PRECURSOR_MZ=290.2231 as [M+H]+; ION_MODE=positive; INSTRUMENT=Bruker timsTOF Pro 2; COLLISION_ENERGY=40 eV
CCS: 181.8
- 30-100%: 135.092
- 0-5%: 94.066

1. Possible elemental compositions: C17H27N3O (+1.4 ppm), C14H28FN3O2 (-2.5 ppm), C15H32NO2P (-4.3 ppm), C16H32ClNO (-4.9 ppm), C10H24FN9 (+6.8 ppm)
2. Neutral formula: C17H27N3O
3. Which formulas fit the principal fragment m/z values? 135.092 C8H11N2+; 94.066 C6H8N+
4. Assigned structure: Cn1ncc2c1CCCC2NC(=O)C1CCCC(C)(C)C1
